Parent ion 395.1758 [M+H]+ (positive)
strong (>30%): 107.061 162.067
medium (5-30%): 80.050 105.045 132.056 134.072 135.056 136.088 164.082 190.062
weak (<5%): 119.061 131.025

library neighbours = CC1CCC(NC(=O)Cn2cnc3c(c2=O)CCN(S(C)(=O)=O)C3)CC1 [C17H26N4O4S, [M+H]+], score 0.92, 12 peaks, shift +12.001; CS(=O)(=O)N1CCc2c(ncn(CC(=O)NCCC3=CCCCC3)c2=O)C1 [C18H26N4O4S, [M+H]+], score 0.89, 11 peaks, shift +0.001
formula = C18H26N4O4S
smiles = CS(=O)(=O)N1CCc2c(ncn(CC(=O)N(C3CCCC3)C3CC3)c2=O)C1
name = N-cyclopentyl-N-cyclopropyl-2-{7-methanesulfonyl-4-oxo-3H,4H,5H,6H,7H,8H-pyrido[3,4-d]pyrimidin-3-yl}acetamide
instrument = Bruker timsTOF Pro 2
collision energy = 60 eV
ccs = 199.8
